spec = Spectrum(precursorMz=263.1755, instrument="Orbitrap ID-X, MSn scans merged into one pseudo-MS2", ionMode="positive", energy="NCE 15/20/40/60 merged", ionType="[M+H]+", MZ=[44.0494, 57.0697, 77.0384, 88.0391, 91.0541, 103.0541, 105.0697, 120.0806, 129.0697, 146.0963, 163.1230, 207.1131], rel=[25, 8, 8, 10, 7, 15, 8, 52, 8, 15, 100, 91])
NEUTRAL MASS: 262.1681
FORMULA: C15H22N2O2
FRAGMENTS: 207.1131 C11H15N2O2+, 163.1230 C10H15N2+, 120.0806 C8H10N+
NEUTRAL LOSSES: C4H8 (butene) to 207.1131; C5H8O2 (a Boc group, as isobutene + CO2) to 163.1230
DIAGNOSTIC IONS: 91.0541 = benzyl/tropylium; 77.0384 = phenyl; 57.0697 = butyl cation
RDBE: 6
SMILES: c1ccc(C2CNCCN2C(=O)OC(C)(C)C)cc1
NAME: tert-Butyl 2-phenylpiperazine-1-carboxylate
